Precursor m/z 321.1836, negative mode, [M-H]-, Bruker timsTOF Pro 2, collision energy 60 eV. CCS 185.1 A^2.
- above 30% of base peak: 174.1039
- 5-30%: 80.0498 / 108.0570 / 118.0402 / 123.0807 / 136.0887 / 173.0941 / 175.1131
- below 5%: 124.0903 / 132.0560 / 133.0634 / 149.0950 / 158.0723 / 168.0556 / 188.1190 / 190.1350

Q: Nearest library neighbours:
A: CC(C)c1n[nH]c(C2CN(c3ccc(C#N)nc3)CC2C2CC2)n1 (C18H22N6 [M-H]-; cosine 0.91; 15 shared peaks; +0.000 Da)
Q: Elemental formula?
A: C18H22N6
Q: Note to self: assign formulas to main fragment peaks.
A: 175.1131 C10H13N3-; 174.1039 C10H12N3-; 173.0941 C10H11N3-; 136.0887 C7H10N3-; 123.0807 C6H9N3-; 118.0402 C6H4N3-; 108.0570 C5H6N3-; 80.0498 C5H6N-
Q: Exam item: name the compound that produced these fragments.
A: 3-[(3R,4R)-3-cyclopropyl-4-[3-(propan-2-yl)-1H-1,2,4-triazol-5-yl]pyrrolidin-1-yl]pyridine-4-carbonitrile
Q: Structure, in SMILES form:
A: CC(C)c1n[nH]c(C2CN(c3cnccc3C#N)CC2C2CC2)n1
